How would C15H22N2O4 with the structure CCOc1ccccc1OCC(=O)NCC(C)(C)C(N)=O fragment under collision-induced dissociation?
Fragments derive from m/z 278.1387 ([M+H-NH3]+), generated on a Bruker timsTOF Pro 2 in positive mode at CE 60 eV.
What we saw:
65.039=59 [C5H5+]
67.054=32 [C5H7+]
70.066=42 [C4H8N+]
77.039=999 [C6H5+]
79.055=89 [C6H7+]
80.062=32 [C6H8+]
81.033=92 [C5H5O+]
84.081=36 [C5H10N+]
91.055=218 [C7H7+]
92.026=98 [C6H4O+]
93.033=108 [C6H5O+]
93.070=28 [C7H9+]
95.049=261 [C6H7O+]
98.060=76 [C5H8NO+]
103.055=79 [C8H7+]
108.057=49 [C7H8O+]
110.037=197 [C6H6O2+]
121.029=581 [C7H5O2+]
122.036=336 [C7H6O2+]
123.044=123 [C7H7O2+]
